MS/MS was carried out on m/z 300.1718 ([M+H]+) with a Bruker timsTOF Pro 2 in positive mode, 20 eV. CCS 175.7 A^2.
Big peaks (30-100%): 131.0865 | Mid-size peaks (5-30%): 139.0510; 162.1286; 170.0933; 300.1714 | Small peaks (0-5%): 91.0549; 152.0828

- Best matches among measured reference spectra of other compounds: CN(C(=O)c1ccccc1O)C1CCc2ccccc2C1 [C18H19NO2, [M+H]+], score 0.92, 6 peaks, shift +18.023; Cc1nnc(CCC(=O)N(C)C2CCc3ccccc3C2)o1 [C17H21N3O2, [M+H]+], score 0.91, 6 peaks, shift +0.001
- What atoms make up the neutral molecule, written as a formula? C17H21N3O2
- Precursor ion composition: C17H22N3O2+
- Write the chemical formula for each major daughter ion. 170.0933 C7H12N3O2+, 139.0510 C6H7N2O2+, 131.0865 C10H11+
- SMILES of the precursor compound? c1(C)noc(CCC(=O)N(C)C2CCc3ccccc3C2)n1
